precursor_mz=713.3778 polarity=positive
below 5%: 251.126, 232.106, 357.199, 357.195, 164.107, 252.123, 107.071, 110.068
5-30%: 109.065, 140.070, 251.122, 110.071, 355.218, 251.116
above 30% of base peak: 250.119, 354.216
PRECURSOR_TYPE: [2M+H]+
Give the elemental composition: C19H24N4O3
The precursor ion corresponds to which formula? C38H49N8O6+
Detected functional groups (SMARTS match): amide; lactam
Any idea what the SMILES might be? CC1=C(C(=O)N2CC(N3CC(c4nc(C5CC5)no4)CC3=O)C2)CCC1
Instrument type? Bruker timsTOF Pro 2
Energy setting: 60 eV
CCS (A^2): 274.5
